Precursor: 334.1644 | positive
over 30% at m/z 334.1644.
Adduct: [M+H]+
Candidate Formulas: C13H24ClN5O3 (+1.1 ppm), C18H23NO5 (-1.5 ppm), C9H25F2N7S2 (-2.9 ppm), C19H27NS2 (-4.1 ppm); 18 CHNOPSFCl formulas within 5 ppm
Formula: C18H23NO5
Instrument: Orbitrap ID-X
Collision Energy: NCE 20
